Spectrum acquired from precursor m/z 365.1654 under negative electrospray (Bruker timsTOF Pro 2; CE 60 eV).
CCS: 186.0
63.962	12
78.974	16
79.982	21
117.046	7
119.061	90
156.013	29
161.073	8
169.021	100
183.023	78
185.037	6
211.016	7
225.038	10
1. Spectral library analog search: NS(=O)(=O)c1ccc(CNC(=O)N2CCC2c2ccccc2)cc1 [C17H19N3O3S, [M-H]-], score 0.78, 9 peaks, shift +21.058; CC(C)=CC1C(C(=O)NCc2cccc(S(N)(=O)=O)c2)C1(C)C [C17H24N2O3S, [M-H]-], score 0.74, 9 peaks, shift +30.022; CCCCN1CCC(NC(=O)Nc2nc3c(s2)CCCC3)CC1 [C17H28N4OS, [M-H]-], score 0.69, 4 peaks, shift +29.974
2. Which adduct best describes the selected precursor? [M-H]-
3. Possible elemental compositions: C17H26N4O3S (+0.3 ppm), C18H19FN8 (+2.7 ppm), C17H29ClF2N2S (+5.1 ppm); 63 CHNOPSFCl formulas within 10 ppm
4. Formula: C17H26N4O3S
5. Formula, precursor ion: C17H25N4O3S-
6. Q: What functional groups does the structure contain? amide, tertiary amine, sulfonamide, benzene ring, piperazine, pyrrolidine
7. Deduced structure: N1(CC(=O)NCc2ccc(S(N)(=O)=O)cc2)CC2CCCN2CC1C
8. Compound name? 2-{3-methyl-octahydropyrrolo[1,2-a]pyrazin-2-yl}-N-[(4-sulfamoylphenyl)methyl]acetamide
